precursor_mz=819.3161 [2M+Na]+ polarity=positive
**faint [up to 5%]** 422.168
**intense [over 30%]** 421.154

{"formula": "C25H22N2O3", "instrument": "Bruker timsTOF Pro 2", "collision_energy": "20/40/60 eV combined", "ccs": "276.6"}
